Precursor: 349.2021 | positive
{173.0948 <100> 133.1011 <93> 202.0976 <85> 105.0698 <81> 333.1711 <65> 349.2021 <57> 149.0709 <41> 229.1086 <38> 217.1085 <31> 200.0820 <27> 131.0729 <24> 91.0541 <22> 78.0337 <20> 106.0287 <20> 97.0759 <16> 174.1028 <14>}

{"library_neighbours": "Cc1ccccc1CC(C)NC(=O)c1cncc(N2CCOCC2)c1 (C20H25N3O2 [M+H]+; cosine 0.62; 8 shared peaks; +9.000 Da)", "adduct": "[M+H]+", "candidate_formulas": "C21H24N4O (-0.5 ppm), C16H24F4N4 (+3.2 ppm), C10H26F2N6O5 (+4.4 ppm), C10H27ClF2N8O (-4.6 ppm); 17 CHNOPSFCl formulas within 5 ppm", "formula": "C21H24N4O", "fragments": "202.0976 C11H12N3O+, 173.0948 C10H11N3+, 133.1011 C10H13+", "groups": "amide; benzene ring; pyridine; pyrazole", "smiles": "Cc1cc(C)n(-c2ccc(C(=O)NCc3ccc(C(C)C)cc3)cn2)n1", "name": "6-(3,5-DIMETHYL-1H-PYRAZOL-1-YL)-N-{[4-(PROPAN-2-YL)PHENYL]METHYL}PYRIDINE-3-CARBOXAMIDE", "instrument": "Orbitrap ID-X", "collision_energy": "NCE 60%"}
